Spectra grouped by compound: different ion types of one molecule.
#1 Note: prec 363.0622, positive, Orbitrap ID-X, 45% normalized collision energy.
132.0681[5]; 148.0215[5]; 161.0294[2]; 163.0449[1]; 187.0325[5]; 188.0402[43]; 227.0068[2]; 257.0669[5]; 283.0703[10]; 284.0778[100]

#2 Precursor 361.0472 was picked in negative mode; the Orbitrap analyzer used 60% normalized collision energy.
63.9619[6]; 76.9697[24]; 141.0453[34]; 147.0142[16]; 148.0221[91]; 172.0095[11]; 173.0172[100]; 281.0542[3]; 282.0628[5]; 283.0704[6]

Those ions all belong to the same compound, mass 362.0549 from 363.0622 as [M+H]+; 362.0545 from 361.0472 as [M-H]-.
formula	C17H15FN2O2S2
fragments	from the [M-H]- precursor, 283.0704 C16H12FN2S-, 173.0172 C9H5N2S-, 172.0095 C9H4N2S-, 76.9697 CHO2S-, 63.9619 O2S-
smiles	c1cc(Cc2nc(-c3ccc(NS(C)(=O)=O)cc3)cs2)ccc1F
